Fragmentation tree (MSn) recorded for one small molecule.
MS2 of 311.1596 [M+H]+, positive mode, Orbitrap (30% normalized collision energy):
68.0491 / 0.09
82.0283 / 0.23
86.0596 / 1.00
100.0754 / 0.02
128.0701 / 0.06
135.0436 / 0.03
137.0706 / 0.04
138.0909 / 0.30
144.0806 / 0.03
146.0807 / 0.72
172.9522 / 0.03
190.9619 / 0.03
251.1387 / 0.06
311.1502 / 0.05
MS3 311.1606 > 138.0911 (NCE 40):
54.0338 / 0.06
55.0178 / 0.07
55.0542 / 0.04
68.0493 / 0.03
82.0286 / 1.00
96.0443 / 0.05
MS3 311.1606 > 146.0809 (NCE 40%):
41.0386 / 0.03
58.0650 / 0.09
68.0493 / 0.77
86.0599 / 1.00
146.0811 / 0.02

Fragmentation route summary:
C15H23N2O5+ -(C7H11NO4)-> C8H12NO+
C15H23N2O5+ -(C9H11NO2)-> C6H12NO3+
Proposed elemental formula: C15H22N2O5
What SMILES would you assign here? COC(=O)C1CC(O)CN1C(=O)C(c1cc(C)no1)C(C)C
